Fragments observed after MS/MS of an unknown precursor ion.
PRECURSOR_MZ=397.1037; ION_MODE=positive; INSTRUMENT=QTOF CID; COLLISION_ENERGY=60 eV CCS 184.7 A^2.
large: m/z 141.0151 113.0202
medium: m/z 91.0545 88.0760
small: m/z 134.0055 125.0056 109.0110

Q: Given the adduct [M+H]+, what is the neutral mass? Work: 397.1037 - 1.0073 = 396.0964 Da.
Mass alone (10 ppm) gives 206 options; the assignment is C18H18F2N2O4S, error +2.2 ppm, RDBE 10.
Fragment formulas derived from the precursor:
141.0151 C7H3F2O+, loss of C11H16N2O3S
113.0202 C6H3F2+, loss of C12H16N2O4S
91.0545 C7H7+, loss of C11H12F2N2O4S; benzyl/tropylium
88.0760 C4H10NO+, loss of C14H9F2NO3S
Compound: O=C(NCc1ccccc1S(=O)(=O)N1CCOCC1)c1cc(F)cc(F)c1; Formula: C18H18F2N2O4S
